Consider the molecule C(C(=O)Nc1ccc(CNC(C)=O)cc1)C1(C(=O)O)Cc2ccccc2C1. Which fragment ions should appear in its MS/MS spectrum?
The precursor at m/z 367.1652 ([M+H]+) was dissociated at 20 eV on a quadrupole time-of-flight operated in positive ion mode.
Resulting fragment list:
30-100%	278.122 [C18H16NO2+]; 250.132 [C13H18N2O3+]; 106.066 [C7H8N+]
5-30%	349.158 [C21H21N2O3+]; 308.126
Ion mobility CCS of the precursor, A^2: 195.3
